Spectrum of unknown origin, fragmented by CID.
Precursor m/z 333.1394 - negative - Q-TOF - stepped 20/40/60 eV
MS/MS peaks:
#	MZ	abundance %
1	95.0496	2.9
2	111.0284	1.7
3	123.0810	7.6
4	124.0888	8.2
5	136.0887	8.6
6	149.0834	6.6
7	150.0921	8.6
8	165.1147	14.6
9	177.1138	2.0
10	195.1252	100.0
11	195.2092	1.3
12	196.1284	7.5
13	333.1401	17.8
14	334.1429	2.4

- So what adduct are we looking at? [M-H]-
- What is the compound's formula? C16H22N4O2S
- Substructures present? amide, morpholine, thiophene
- Propose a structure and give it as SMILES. CCCc1n[nH]c(C2CN(C(=O)CCc3ccsc3)CCO2)n1
